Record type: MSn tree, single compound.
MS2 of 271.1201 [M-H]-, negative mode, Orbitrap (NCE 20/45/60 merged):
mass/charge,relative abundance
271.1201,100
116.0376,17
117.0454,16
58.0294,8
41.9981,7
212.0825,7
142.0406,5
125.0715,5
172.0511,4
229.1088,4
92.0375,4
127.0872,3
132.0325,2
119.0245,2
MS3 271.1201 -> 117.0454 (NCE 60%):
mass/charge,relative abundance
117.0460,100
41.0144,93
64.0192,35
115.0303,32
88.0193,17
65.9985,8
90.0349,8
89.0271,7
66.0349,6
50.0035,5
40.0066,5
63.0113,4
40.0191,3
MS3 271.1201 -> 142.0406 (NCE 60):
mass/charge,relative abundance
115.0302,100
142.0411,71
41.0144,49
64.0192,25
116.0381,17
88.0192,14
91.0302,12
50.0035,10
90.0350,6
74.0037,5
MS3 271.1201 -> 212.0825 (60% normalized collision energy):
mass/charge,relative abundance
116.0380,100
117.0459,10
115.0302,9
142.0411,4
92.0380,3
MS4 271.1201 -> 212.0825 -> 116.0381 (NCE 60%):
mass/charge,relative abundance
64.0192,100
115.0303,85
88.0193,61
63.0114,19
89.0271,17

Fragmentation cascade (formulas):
C14H15N4O2- -(C7H10N2O2)-> C7H5N2-
C14H15N4O2- -(C6H11NO2)-> C8H4N3-
C14H15N4O2- -(C2H5NO)-> C12H10N3O- -(C5H6NO)-> C7H4N2-
Formula	C14H16N4O2
Smiles	CC(=O)NC1CCN(C(=O)c2ccc3nc[nH]c3c2)C1
